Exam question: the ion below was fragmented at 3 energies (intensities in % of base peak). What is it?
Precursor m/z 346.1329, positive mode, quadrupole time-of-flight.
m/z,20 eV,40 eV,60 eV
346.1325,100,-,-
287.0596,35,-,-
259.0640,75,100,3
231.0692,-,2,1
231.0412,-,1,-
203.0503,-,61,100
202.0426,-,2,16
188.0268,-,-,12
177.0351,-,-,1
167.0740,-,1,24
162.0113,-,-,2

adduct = [M+H]+
formula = C18H20ClN3O2
name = 2-[(6-chloro-2-cyclopropylquinolin-4-yl)formamido]-N-ethyl-N-methylacetamide
smiles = CCN(C)C(=O)CNC(=O)c1cc(C2CC2)nc2ccc(Cl)cc12
